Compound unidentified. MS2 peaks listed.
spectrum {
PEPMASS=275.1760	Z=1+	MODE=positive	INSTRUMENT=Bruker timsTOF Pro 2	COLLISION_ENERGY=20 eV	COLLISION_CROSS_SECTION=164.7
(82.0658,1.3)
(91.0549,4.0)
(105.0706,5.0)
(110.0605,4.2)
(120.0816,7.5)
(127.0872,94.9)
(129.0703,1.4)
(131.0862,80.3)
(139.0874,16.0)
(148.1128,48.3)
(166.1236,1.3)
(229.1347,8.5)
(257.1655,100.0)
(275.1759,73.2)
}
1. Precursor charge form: [M+H]+
2. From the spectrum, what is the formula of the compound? C16H22N2O2
3. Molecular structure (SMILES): CC(C)(C#N)CC(=O)NCC(CCO)c1ccccc1
